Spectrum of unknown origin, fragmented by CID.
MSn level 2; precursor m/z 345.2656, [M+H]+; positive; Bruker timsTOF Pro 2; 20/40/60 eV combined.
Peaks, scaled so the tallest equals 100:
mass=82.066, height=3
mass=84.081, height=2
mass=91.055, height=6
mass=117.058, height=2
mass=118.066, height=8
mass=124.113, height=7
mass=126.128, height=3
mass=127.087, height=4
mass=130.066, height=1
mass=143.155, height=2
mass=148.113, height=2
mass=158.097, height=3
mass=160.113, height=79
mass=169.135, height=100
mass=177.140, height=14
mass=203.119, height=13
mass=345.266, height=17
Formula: C20H32N4O
Smiles: CCCN1CCC(CNC(=O)NCc2ccccc2N2CCCC2)C1
